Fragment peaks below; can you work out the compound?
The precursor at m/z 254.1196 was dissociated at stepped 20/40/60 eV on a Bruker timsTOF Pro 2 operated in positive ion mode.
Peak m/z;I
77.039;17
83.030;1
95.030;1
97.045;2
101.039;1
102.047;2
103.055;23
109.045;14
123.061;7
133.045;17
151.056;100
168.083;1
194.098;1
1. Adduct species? [M+H]+
2. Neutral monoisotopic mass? 253.1114
3. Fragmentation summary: 151.056 C9H8FO+; 133.045 C9H6F+; 123.061 C8H8F+; 109.045 C7H6F+; 103.055 C8H7+
4. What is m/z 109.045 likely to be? C7H6F+
5. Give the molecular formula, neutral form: C13H16FNO3
6. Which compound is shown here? 3-[(2-ethyl-5-fluorophenyl)formamido]butanoic acid
7. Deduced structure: CCc1ccc(F)cc1C(=O)NC(C)CC(=O)O
